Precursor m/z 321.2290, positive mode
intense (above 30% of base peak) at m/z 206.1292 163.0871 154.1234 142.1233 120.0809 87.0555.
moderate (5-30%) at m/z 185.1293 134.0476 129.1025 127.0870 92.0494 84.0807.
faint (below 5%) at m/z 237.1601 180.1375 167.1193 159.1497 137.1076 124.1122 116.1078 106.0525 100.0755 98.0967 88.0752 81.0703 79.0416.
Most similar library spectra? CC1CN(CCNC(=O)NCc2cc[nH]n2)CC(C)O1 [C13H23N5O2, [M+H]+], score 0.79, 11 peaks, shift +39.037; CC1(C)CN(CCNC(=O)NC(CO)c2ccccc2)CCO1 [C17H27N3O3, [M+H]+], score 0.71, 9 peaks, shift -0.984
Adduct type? [M+H]+
From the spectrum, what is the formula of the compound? C17H28N4O2
Give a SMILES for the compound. CCC(NC(=O)NCCN1CC(C)OC(C)C1)c1ccncc1
MS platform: Bruker timsTOF Pro 2
Collision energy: 40 eV
Collision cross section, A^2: 178.4
